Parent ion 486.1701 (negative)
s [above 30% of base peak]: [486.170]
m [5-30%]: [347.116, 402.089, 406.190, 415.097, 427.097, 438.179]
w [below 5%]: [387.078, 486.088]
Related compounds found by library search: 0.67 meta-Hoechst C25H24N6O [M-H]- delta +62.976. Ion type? [M-H]-. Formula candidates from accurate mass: C20H33F3NO5PS (+0.9 ppm), C19H35ClF5NOS2 (+1.0 ppm), C17H26FN9O5S (+2.5 ppm), C25H25N7O2S (-3.4 ppm), C24H26FN3O7 (+3.9 ppm); 144 CHNOPSFCl formulas within 5 ppm. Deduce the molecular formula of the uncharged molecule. C25H25N7O2S. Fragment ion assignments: 427.097 C22H15N6O2S-; 415.097 C21H15N6O2S-; 406.190 C25H22N6-. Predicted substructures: tertiary amine, aniline nitrogen, sulfonamide, benzene ring, piperazine, imidazole. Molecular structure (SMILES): CN1CCN(c2ccc3nc(-c4ccc5nc(-c6ccc(S(N)(=O)=O)cc6)[nH]c5c4)[nH]c3c2)CC1. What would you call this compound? 4-(5-(4-Methylpiperazin-1-yl)-1H,1'H-[2,5'-bibenzo[d]imidazol]-2'-yl)benzenesulfonamide. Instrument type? Orbitrap ID-X, MSn scans merged into one pseudo-MS2. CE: stepped or merged NCE 20/40/60.
